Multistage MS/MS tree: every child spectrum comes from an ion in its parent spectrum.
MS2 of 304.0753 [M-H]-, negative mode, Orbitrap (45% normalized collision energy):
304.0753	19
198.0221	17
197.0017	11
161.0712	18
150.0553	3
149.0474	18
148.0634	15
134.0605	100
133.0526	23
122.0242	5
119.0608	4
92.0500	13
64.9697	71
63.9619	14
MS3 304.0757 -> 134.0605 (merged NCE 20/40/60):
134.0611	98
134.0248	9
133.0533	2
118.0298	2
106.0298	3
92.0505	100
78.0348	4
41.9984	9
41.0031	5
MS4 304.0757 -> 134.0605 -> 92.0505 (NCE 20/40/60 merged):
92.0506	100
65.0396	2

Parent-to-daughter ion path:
C14H14N3O3S- -(C6H6N2O2S)-> C8H8NO- -(C2H2O)-> C6H6N-
Provide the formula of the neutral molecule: C14H15N3O3S
Proposed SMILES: CC(=O)Nc1ccc(S(=O)(=O)NCc2cccnc2)cc1
